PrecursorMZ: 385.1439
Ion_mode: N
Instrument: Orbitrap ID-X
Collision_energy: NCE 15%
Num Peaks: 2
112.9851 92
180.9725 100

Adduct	[M+Cl]-
Candidate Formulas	C20H22N4O2 (+0.6 ppm), C17H23FN4O3 (-2.6 ppm), C15H22F4N4O (+4.4 ppm); 23 CHNOPSFCl formulas within 5 ppm
Formula	C20H22N4O2
